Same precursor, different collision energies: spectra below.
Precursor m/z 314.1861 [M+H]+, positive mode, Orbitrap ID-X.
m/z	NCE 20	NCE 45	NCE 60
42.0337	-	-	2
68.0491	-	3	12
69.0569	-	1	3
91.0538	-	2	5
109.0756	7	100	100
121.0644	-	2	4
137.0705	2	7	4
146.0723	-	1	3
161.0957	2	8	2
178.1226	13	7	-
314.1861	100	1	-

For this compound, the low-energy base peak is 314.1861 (C18H24N3O2+) and the high-energy base peak is 109.0756 (C6H9N2+).
1. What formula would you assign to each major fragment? 178.1226 C11H16NO+, 109.0756 C6H9N2+, 68.0491 C4H6N+
2. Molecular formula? C18H23N3O2
3. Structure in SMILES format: c1(OC)ccc(C2CCN(C(=O)Cc3c(C)n[nH]c3C)C2)cc1
